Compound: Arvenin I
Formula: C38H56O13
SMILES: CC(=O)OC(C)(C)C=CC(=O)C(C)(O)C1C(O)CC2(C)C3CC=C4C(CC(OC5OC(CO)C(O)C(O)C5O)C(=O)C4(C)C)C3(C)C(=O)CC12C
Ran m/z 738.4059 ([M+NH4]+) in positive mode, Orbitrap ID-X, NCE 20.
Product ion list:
```text
241.159[0.05] = C17H21O+
325.217[0.05] = C22H29O2+
343.227[0.05] = C22H31O3+
421.273[0.06] = C28H37O3+
445.273[0.04] = C30H37O3+
463.284[0.37] = C30H39O4+
481.295[1.00] = C30H41O5+
499.305[0.54] = C30H43O6+
```
